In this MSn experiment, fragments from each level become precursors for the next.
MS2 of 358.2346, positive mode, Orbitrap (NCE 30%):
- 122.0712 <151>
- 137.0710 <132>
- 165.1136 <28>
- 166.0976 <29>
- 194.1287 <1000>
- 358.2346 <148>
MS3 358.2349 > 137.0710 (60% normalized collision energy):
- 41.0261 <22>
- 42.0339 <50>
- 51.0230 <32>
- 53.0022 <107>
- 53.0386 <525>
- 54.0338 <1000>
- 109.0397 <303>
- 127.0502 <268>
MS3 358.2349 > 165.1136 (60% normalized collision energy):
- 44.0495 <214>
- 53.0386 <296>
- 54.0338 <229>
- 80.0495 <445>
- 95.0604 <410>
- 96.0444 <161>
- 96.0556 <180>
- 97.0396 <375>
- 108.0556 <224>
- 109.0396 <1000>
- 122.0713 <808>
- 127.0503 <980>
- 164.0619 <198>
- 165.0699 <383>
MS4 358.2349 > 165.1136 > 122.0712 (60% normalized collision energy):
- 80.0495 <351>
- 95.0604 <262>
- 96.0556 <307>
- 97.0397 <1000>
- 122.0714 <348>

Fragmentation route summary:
C18H28N7O+ -(C11H19N5)-> C7H9N2O+
C18H28N7O+ -(C10H15N3O)-> C8H13N4+ -(C2H5N)-> C6H8N3+
ADDUCT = [M+H]+
FORMULA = C18H27N7O
SMILES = CCn1nc(C)cc1C(=O)NCCCN1CCN(c2ncccn2)CC1
